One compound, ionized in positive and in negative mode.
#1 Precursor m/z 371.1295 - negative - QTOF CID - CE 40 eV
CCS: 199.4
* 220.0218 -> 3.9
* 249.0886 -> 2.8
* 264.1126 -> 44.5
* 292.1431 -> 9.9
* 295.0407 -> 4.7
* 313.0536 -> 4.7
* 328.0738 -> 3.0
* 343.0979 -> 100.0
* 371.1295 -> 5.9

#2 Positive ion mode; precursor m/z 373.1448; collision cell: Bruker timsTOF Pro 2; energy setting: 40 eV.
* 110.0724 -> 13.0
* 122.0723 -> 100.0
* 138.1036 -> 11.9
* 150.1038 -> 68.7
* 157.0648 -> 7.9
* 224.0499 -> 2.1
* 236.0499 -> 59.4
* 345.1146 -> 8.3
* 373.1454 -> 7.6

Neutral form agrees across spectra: 372.1368 from 371.1295 as [M-H]-, 372.1375 from 373.1448 as [M+H]+.
1. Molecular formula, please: C17H20N6O2S
2. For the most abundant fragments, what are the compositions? from the [M-H]- precursor, 343.0979 C15H15N6O2S-, 313.0536 C13H9N6O2S-, 295.0407 C13H7N6OS-, 292.1431 C16H16N6-
3. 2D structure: Cn1c(CNc2ncnc3ccc(S(C)(=O)=O)cc23)nnc1C1CCC1
